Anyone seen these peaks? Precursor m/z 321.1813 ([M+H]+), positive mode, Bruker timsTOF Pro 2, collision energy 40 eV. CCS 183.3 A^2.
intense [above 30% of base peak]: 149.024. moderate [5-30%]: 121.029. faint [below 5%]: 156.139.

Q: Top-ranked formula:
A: C17H24N2O4
Q: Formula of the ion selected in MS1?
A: C17H25N2O4+
Q: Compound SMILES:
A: CC(C)CN1CCOC(CNC(=O)c2ccc3c(c2)OCO3)C1
